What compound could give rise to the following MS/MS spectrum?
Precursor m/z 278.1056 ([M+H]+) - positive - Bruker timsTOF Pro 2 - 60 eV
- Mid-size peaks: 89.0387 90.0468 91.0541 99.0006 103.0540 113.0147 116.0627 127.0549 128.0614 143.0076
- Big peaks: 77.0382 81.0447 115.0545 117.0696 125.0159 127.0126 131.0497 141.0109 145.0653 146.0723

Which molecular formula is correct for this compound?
C14H16ClN3O
What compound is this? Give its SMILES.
c12ccc(Cl)cc1OCCCC2NCc1ncc[nH]1
